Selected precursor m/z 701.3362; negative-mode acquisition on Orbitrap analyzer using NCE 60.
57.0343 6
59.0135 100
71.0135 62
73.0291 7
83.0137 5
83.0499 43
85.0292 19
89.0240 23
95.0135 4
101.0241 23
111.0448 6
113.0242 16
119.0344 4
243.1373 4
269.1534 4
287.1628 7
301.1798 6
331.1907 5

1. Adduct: [M+HCOO]-
2. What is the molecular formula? C33H52O13
3. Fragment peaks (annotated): 113.0242 C5H5O3-, 101.0241 C4H5O3-, 89.0240 C3H5O3-, 85.0292 C4H5O2-, 83.0499 C5H7O-, 73.0291 C3H5O2-, 71.0135 C3H3O2-, 59.0135 C2H3O2-
4. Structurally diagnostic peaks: 113.0242 = hexuronic-acid or hexose ring fragment; 59.0135 = acetate or sugar cross-ring ion
5. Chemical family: Lipids and lipid-like molecules > Steroids and steroid derivatives > Steroidal glycosides
6. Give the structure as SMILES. CC(O)(C(=O)C1CC1(CO)COC1OC(CO)C(O)C(O)C1O)C1C(O)CC2C3CC=C4CC(O)CC(O)C4(C)C3C(O)CC21C
